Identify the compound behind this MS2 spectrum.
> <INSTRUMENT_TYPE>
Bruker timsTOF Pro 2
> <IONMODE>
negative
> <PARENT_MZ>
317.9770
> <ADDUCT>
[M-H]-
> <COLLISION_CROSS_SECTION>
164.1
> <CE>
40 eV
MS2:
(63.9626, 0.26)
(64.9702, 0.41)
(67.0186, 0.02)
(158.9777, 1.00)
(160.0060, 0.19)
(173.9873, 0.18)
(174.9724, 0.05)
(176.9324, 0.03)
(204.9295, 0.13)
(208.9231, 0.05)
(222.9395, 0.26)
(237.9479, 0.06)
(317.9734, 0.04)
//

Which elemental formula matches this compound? C12H11Cl2NO3S
Output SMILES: S(=O)(=O)(NCc1ccco1)c1cc(Cl)c(Cl)cc1C
